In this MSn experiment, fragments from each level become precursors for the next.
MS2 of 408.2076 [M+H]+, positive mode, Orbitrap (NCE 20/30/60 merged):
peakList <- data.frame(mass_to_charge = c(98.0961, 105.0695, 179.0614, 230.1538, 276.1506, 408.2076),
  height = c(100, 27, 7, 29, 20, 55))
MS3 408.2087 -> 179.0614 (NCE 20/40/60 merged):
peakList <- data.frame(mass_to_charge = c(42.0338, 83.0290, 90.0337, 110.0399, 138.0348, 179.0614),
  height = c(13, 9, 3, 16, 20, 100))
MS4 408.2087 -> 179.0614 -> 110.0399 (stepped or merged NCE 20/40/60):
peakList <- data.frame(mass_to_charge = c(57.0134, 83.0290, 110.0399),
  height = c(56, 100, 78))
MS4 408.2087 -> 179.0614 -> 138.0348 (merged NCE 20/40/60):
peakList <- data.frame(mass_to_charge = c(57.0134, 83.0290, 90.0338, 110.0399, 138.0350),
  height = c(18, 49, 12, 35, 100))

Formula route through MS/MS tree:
C24H27FN3O2+ -(C15H19NO)-> C9H8FN2O+ -(C2H3N)-> C7H5FNO+
formula: C24H26FN3O2
smiles: Cc1cccc(CC(=O)N2CCC(Cn3c(C)nc4cc(F)ccc4c3=O)CC2)c1
